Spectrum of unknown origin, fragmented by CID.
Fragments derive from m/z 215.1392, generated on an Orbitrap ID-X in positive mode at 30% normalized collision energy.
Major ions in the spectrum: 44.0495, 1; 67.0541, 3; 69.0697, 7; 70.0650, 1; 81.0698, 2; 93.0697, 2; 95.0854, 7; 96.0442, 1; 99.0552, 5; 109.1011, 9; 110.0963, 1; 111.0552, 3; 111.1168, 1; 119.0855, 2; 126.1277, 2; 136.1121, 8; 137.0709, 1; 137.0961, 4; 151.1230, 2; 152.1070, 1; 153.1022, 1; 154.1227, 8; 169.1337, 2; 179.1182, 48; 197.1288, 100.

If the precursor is [M+H]+, then M = 215.1392 - 1.0073 = 214.1319 Da.
Exactly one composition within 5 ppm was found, C10H18N2O3, at +0.8 ppm and RDBE 3.
Which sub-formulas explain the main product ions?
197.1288 C10H17N2O2+, loss of water (H2O)
179.1182 C10H15N2O+, loss of two waters (H4O2)
154.1227 C9H16NO+, loss of CH3NO2
136.1121 C9H14N+, loss of CH5NO3
109.1011 C8H13+, loss of C2H6N2O3
Bond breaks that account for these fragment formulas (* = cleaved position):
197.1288 *C(=O)CCCCCC1NC(=O)NC1C
Compound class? Fatty Acyls / Fatty acids and conjugates
The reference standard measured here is d-Desthiobiotin, C10H18N2O3, CC1NC(=O)NC1CCCCCC(=O)O.
